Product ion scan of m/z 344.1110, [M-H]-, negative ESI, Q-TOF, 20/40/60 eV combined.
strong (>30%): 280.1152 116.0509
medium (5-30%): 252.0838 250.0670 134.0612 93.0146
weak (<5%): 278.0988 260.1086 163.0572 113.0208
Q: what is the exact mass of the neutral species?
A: 345.1176
Q: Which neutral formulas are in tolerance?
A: C11H19ClF3N5O2 (+1.0 ppm), C19H17F2NO3 (+1.8 ppm), C13H19F4NO5 (-4.8 ppm), C17H17ClFN5 (+7.6 ppm); 68 CHNOPSFCl formulas within 10 ppm
Q: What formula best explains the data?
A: C19H17F2NO3
Q: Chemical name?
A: 2-(3-{[1-(2,6-difluorophenyl)cyclobutyl]carbamoyl}phenyl)acetic acid
Q: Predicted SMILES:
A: O=C(O)Cc1cccc(C(=O)NC2(c3c(F)cccc3F)CCC2)c1
